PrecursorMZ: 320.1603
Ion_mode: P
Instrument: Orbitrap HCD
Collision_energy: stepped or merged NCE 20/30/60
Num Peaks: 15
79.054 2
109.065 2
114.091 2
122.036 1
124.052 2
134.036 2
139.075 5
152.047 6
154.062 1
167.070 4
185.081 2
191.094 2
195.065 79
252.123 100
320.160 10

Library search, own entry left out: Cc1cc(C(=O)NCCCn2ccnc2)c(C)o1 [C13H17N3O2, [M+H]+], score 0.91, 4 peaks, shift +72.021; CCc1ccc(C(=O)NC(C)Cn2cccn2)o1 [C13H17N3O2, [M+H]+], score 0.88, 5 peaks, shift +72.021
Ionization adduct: [M+H]+
Which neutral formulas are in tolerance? C16H21N3O4 (-0.6 ppm), C13H25ClF3NO2 (+1.4 ppm), C8H23ClFN7O3 (-1.5 ppm), C11H24F3N3O2S (-3.5 ppm), C9H18F5N7 (-4.3 ppm); 18 CHNOPSFCl formulas within 5 ppm
What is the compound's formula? C16H21N3O4
Give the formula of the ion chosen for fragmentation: C16H22N3O4+
Key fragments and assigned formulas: 252.123 C13H18NO4+, 195.065 C10H11O4+, 167.070 C9H11O3+, 152.047 C8H8O3+, 139.075 C8H11O2+
Elucidated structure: COc1cc(C(=O)NCCCn2ccnc2)cc(OC)c1OC
